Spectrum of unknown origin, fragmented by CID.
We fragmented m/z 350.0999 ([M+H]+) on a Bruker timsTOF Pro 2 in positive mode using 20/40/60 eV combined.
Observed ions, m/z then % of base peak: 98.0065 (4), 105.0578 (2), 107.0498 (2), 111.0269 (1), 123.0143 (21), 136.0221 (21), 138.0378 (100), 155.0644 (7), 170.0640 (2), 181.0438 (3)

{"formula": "C16H19N3O2S2", "smiles": "c1(CNC(=O)NC(c2nccs2)C2CC2)ccc(S(C)=O)cc1"}
